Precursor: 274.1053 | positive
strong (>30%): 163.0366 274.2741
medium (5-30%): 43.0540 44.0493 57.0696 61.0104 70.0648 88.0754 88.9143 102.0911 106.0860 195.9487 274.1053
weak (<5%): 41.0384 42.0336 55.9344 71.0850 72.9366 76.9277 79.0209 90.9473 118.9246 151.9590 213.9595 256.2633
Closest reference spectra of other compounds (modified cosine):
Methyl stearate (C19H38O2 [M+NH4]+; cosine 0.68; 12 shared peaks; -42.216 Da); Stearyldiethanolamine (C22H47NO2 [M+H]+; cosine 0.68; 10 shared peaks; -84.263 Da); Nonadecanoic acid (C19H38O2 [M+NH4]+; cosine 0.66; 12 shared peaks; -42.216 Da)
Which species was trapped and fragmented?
[M+Na]+
Monoisotopic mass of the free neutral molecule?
251.1158
Possible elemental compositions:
C13H17NO4 (+1.3 ppm), C11H19F2NOS (+2.1 ppm), C10H18FNO5 (-3.3 ppm); 5 CHNOPSFCl formulas within 5 ppm
Molecular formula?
C13H17NO4
Fragment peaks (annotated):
163.0366 C7H8NaO3+, 88.0754 C4H10NO+, 70.0648 C4H8N+, 57.0696 C4H9+, 44.0493 C2H6N+
What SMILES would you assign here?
Cc1cc(C)c(C(=O)N2CCCCC2C(=O)O)o1
Instrument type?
Orbitrap ID-X, MSn scans merged into one pseudo-MS2
CE:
stepped or merged NCE 20/40/45/60
